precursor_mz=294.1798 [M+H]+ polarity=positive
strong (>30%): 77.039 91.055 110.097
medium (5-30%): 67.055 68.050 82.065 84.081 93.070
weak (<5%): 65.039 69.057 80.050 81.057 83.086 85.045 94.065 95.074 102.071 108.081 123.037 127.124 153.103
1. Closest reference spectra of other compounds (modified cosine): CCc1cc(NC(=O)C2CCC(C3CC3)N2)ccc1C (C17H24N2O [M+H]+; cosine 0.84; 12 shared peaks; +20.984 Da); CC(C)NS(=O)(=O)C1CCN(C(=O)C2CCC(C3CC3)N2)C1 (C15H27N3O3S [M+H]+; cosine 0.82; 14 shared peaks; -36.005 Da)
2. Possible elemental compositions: C15H26ClF2N (+1.2 ppm), C13H22F3N3O (+3.5 ppm), C11H19N9O (+4.3 ppm), C15H23N3O3 (-4.8 ppm); 14 CHNOPSFCl formulas within 10 ppm
3. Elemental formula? C13H22F3N3O
4. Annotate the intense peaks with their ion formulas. 110.097 C7H12N+, 91.055 C7H7+, 77.039 C6H5+
5. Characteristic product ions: 84.081 = tetrahydropyridinium (piperidine type)
6. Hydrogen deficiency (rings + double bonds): 3
7. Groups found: secondary amine; urea; piperidine; pyrrolidine; trifluoromethyl
8. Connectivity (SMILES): CC(C)C(NC(=O)NC1CC2CCC(C1)N2)C(F)(F)F
9. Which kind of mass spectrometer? Bruker timsTOF Pro 2
10. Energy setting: 60 eV
11. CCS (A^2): 167.3
